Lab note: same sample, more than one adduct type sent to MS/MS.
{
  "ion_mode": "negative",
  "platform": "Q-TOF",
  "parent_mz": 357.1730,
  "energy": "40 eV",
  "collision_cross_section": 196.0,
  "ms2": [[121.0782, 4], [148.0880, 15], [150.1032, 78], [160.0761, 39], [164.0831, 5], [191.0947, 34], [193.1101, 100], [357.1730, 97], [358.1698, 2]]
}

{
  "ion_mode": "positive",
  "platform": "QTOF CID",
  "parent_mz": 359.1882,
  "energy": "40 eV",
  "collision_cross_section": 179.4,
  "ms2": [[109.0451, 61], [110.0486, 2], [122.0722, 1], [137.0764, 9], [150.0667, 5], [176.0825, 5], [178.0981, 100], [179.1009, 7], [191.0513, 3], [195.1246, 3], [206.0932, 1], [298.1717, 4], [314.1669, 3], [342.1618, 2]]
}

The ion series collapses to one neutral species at 358.1803 from 357.1730 as [M-H]-, 358.1809 from 359.1882 as [M+H]+.
formula	C19H23FN4O2
fragments	from the [M-H]- precursor, 164.0831 C8H10N3O-; 160.0761 C10H10NO-; 150.1032 C8H12N3-; 148.0880 C8H10N3-
smiles	CC(Cc1ccccc1F)C(=O)N1CCC(c2nc(C(N)=O)c[nH]2)CC1
